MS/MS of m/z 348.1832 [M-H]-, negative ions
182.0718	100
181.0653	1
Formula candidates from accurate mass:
C12H25ClFN9 (-0.2 ppm), C20H23N5O (+0.6 ppm), C16H31NO5S (-5.2 ppm), C14H25F2N5O3 (-5.9 ppm); 31 CHNOPSFCl formulas within 10 ppm
So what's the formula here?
C20H23N5O
Which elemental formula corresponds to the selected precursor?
C20H22N5O-
Fragment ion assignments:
182.0718 C11H8N3-
Determine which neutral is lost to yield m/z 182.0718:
C9H14N2O
Anyone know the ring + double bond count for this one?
12
Connectivity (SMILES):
COCCn1nc(C)c(CNc2c(C#N)cnc3c(C)cccc23)c1C
Instrument:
Bruker timsTOF Pro 2
Energy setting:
40 eV
Collision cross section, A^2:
195.9
